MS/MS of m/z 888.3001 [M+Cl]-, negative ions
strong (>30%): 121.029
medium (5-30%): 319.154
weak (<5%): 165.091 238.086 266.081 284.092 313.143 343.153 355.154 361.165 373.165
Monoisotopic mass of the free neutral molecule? 853.3310. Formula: C47H51NO14. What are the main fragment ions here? 319.154 C18H23O5-, 284.092 C16H14NO4-. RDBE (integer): 23. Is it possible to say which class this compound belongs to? Lipids and lipid-like molecules > Prenol lipids > Diterpenoids. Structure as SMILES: C(=O)(NC(c1ccccc1)C(O)C(=O)OC1CC2(O)C(OC(=O)c3ccccc3)C3C4(OC(C)=O)COC4CC(O)C3(C)C(=O)C(OC(C)=O)C(=C1C)C2(C)C)c1ccccc1. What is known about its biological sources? Taxus cuspidata, Taxus baccata, Taxus brevifolia, Taxus wallichiana, among others. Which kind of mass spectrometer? Orbitrap ID-X. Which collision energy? 30% (normalized).
